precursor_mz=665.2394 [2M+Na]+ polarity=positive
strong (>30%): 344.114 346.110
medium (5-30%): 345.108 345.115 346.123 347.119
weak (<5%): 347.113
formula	C16H20ClN3O2
instrument	Bruker timsTOF Pro 2
collision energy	40 eV
ccs	240.1
